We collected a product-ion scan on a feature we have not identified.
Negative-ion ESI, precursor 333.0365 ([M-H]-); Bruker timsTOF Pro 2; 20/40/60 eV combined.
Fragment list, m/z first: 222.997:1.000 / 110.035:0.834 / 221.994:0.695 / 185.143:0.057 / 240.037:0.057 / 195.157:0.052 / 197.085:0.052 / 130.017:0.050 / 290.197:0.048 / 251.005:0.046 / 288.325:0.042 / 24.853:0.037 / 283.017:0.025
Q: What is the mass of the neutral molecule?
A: 334.0444
Q: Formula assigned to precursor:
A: C12H9ClF3N4O2-
Q: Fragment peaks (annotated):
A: 221.994 C8H4ClF3NO-, 110.035 C4H4N3O-
Q: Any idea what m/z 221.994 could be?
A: C8H4ClF3NO-
Q: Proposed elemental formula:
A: C12H10ClF3N4O2
Q: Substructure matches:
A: amide, benzene ring, trifluoromethyl, aryl chloride
Q: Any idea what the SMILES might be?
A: Nc1nnc(CCNC(=O)c2cc(Cl)cc(C(F)(F)F)c2)o1
